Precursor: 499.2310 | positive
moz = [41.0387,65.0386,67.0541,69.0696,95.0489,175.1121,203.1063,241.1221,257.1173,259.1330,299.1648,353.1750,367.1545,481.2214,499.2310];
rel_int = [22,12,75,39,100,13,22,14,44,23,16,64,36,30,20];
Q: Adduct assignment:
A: [M+H]+
Q: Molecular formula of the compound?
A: C28H34O8
Q: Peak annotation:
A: 353.1750 C22H25O4+, 95.0489 C6H7O+, 67.0541 C5H7+
Q: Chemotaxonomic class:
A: Organoheterocyclic compounds > Dihydrofurans
Q: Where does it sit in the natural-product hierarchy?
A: Polyketides / Aromatic polyketides
Q: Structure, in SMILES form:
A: CC=CC=CC(O)=C1C(=O)C2(C)C(=O)C(C)(O)C1C(C1(C)OC(=O)C(C)=C1O)C2C(=O)CCC=CC
Q: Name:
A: Dihydrotrichotetronine
Q: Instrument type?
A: Orbitrap ID-X, MSn scans merged into one pseudo-MS2
Q: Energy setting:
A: merged NCE 20/30/40/60
